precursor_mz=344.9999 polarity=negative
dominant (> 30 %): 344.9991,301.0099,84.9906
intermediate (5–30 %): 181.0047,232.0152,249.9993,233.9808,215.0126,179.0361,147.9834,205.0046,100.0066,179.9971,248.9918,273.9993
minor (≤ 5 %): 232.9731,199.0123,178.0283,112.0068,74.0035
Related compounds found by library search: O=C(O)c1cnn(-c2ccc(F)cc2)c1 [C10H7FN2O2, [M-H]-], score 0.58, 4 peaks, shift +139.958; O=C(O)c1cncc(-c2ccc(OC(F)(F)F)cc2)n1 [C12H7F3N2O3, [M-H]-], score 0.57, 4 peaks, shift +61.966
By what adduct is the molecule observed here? [M-H]-
Mass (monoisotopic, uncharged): 346.0081
Elemental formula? C12H6ClF3N4O3
Product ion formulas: 301.0099 C11H5ClF3N4O-, 233.9808 C8H2ClF3N2O-, 84.9906 CF3O-
Propose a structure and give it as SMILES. O(c1cc2nc(-n3cc(C(=O)O)cn3)[nH]c2cc1Cl)C(F)(F)F
Instrument: Orbitrap ID-X, MSn scans merged into one pseudo-MS2
CE: merged NCE 20/30/40/60
